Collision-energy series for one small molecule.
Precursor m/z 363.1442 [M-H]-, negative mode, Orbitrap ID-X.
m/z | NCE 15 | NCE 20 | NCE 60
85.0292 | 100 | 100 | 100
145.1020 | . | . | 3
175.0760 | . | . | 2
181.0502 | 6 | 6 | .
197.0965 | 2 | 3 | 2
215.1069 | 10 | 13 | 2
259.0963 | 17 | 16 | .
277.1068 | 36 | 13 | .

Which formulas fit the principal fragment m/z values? 277.1068 C15H17O5-, 259.0963 C15H15O4-, 215.1069 C14H15O2-, 85.0292 C4H5O2-
Which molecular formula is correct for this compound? C19H24O7
Chemotaxonomic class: Prenol lipids / Terpene lactones
Putative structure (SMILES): C=C(C)C(=O)OC1CC(C)(O)C(=O)CC(O)C(C)=CC2OC(=O)C(=C)C21
